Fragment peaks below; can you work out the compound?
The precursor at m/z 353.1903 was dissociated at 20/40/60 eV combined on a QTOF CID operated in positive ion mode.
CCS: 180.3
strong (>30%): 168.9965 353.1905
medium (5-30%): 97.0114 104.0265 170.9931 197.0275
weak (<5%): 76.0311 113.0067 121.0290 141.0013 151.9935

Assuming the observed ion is [M+H]+, M is 353.1903 - 1.0073 = 352.1830 Da.
With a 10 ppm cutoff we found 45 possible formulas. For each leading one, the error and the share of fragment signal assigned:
C11H28N8OS2 +0.8 ppm, 85%
C18H28N2O3S +2.7 ppm, 97%
C13H29ClN6OS +5.2 ppm, 95%
C15H26F2N2O5 +5.8 ppm, 81%
Going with C18H28N2O3S here - most fragments fit it, +2.7 ppm off, RDBE 6.
Sub-formulas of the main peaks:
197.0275 C9H9O3S+, loss of C9H20N2
168.9965 C7H5O3S+, loss of C11H24N2
141.0013 C6H5O2S+, loss of C12H24N2O
113.0067 C5H5OS+, loss of C13H24N2O2
104.0265 C7H4O+, loss of C11H25N2O2S
97.0114 C5H5S+, loss of C13H24N2O3
Parts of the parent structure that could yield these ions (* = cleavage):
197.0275 *C(=O)c1ccccc1S(=O)(=O)CC
168.9965 *C(=O)c1ccccc1S(*)(=O)=O
141.0013 *c1ccccc1S(*)(=O)=O
104.0265 *C(=O)c1ccccc1*
The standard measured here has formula C18H28N2O3S and structure CCS(=O)(=O)c1ccccc1C(=O)N1CCN(CCC(C)C)CC1.
